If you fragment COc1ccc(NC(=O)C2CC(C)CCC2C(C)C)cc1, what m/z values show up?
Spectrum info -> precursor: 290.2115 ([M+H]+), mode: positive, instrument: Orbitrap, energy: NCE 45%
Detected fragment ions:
(55.054, 29), (57.070, 25), (69.070, 19), (81.070, 5), (83.085, 100)
(97.101, 14), (124.076, 36), (290.212, 8)
